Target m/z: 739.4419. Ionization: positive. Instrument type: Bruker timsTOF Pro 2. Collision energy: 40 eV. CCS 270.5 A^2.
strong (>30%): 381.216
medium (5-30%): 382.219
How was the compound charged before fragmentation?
[2M+Na]+
Assigned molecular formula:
C21H30N2O3
Ion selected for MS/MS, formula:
C42H60N4NaO6+
For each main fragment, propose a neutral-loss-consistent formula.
381.216 C21H30N2NaO3+
Rings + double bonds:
8
